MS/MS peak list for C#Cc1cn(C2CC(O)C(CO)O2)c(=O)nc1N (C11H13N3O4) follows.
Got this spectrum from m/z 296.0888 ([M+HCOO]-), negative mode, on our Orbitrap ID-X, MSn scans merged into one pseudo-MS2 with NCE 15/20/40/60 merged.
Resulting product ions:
41.9984 228 CNO-
44.9977 89
50.0035 34
64.0192 35
90.0349 341
91.0302 577 C5H3N2-
93.0458 145 C5H5N2-
106.0412 123 C5H4N3-
107.0252 39 C5H3N2O-
117.0459 999 C7H5N2-
131.0616 39 C8H7N2-
134.0360 387 C6H4N3O-
141.0459 50 C9H5N2-
159.0564 62 C9H7N2O-
207.0774 97 C10H11N2O3-
250.0834 133 C11H12N3O4-
